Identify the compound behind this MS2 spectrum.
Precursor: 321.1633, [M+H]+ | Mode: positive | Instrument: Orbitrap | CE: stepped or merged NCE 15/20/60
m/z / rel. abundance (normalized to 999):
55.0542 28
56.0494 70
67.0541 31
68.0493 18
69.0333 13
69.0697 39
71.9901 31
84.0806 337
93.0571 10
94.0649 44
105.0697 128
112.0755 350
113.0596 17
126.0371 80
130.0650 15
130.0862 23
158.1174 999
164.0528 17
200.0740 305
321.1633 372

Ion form [M+H]+; neutral M computed as 321.1633 - 1.0073 = 320.1560.
The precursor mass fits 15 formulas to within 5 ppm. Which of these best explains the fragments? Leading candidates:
C15H18F2N6 -0.2 ppm, 40%
C17H24N2O2S +0.5 ppm, 100%
C14H25FN2O3S -3.0 ppm, 99%
C12H19F3N6O -3.8 ppm, 54%
C14H22F2N2O4 +3.9 ppm, 82%
Fragment-based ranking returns C17H24N2O2S; error = +0.5 ppm, RDBE = 7.
Assign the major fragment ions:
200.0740 C9H14NO2S+, loss of C8H11N
158.1174 C8H16NO2+, loss of C9H9NS
126.0371 C6H8NS+, loss of C11H17NO2
112.0755 C6H10NO+, loss of C11H15NOS
105.0697 C8H9+, loss of C9H16N2O2S
94.0649 C6H8N+, loss of C11H17NO2S
84.0806 C5H10N+, loss of C12H15NO2S; tetrahydropyridinium (piperidine type)
69.0697 C5H9+, loss of C12H16N2O2S
56.0494 C3H6N+, loss of C14H19NO2S
The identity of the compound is CCOC(=O)C1CCN(C(=S)NCCc2ccccc2)CC1, formula C17H24N2O2S.
